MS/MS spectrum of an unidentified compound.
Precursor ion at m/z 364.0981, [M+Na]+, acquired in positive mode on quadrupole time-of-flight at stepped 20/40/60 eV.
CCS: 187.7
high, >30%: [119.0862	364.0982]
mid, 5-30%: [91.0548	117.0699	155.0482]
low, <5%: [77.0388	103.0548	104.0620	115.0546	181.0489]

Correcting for [M+Na]+, the parent compound comes out at 364.0981 - 22.9892 = 341.1089 Da.
Mass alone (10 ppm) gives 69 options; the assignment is C19H19NO3S, error +0.9 ppm, RDBE 11.
Taking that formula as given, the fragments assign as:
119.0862 C9H11+, loss of C10H8NNaO3S
117.0699 C9H9+, loss of C10H10NNaO3S
104.0620 C8H8+, loss of C11H11NNaO3S
103.0548 C8H7+, loss of C11H12NNaO3S
91.0548 C7H7+, loss of C12H12NNaO3S; benzyl/tropylium
Putative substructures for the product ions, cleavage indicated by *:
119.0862 *Cc1cc(C)ccc1C
117.0699 *Cc1cc(C)ccc1C
104.0620 *c1cc(C)ccc1C
103.0548 *c1cc(C)ccc1C
ID: Cc1ccc(C)c(CS(=O)(=O)Cc2cc(-c3ccccc3)on2)c1  FORMULA: C19H19NO3S
